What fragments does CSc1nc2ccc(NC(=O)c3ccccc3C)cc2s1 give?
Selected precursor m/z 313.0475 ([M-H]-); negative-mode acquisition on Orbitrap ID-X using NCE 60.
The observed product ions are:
| m/z | rel. int. | ion |
|---|---|---|
| 206.9682 | 100 | C8H3N2OS2- |
| 57.9751 | 39 |  |
| 297.0148 | 21 | C15H9N2OS2- |
| 254.0092 | 15 |  |
| 265.0424 | 9 | C15H9N2OS- |
